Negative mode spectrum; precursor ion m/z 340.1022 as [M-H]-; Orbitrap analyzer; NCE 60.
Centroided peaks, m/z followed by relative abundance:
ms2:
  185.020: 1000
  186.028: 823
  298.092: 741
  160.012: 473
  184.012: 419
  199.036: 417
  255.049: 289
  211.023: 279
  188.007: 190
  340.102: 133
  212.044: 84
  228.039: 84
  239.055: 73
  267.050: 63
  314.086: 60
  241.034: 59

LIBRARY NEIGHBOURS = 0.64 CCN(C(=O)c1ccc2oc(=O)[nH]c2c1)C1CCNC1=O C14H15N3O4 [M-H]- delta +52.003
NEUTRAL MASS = 341.1100
FORMULA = C14H14F3N5O2
PRECURSOR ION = C14H13F3N5O2-
FRAGMENTS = 298.092 C12H11F3N5O-, 186.028 C7H3F3N3-, 184.012 C7HF3N3-
NEUTRAL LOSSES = C2H2O (ketene) to 298.092
SMILES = CC(=O)N1CCN(C(=O)c2cncc3[nH]c(C(F)(F)F)nc23)CC1
